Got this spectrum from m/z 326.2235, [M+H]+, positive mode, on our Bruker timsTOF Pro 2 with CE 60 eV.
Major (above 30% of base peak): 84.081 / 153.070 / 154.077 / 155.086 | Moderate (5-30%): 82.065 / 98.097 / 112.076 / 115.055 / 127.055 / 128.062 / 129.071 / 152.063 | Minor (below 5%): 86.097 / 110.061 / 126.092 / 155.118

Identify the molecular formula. C20H27N3O
SMILES: O=C(NCCc1ccc2ccccc2c1)N1CCC(CN(C)C)C1
